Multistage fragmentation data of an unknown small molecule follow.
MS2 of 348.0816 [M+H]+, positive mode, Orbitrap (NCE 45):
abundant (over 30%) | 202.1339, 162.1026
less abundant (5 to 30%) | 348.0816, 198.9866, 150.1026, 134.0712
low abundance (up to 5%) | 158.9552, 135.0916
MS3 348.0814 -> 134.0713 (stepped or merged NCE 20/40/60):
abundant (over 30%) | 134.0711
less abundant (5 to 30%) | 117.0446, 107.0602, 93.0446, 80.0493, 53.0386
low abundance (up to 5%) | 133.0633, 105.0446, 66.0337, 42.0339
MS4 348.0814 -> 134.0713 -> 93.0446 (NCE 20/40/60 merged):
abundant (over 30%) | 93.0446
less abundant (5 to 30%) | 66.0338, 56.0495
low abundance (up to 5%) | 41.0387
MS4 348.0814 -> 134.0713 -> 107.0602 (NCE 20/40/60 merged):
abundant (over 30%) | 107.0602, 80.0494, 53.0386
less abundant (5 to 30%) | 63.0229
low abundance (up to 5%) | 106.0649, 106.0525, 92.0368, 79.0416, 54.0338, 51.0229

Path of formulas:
C15H19BrN5+ -(C8H11BrN2)-> C7H8N3+ -(C2H3N)-> C5H5N2+
C15H19BrN5+ -(C8H11BrN2)-> C7H8N3+ -(CHN)-> C6H7N2+
Q: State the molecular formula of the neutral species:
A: C15H18BrN5
Q: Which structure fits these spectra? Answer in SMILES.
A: n1cnc2c(c1N1CC(Cn3cc(Br)cn3)C1)CCCC2
